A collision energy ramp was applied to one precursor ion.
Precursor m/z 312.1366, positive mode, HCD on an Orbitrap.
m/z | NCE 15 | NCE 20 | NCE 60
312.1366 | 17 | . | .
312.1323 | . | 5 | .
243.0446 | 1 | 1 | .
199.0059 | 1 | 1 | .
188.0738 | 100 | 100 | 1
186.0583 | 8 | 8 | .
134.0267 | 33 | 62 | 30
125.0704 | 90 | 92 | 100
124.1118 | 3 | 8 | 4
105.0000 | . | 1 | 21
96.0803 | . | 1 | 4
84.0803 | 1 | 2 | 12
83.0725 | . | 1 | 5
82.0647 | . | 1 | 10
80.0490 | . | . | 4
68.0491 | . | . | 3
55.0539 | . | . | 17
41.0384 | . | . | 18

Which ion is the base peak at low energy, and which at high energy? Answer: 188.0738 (C8H14NO2S+) and 125.0704 (C6H9N2O+), respectively.
ADDUCT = [M+H]+
FRAGMENTS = 188.0738 C8H14NO2S+; 134.0267 C4H8NO2S+; 125.0704 C6H9N2O+; 105.0000 C3H5O2S+; 84.0803 C5H10N+; 55.0539 C4H7+; 41.0384 C3H5+
FORMULA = C14H21N3O3S
SMILES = CCc1cnc(OC2CCN(S(=O)(=O)C3CC3)CC2)nc1
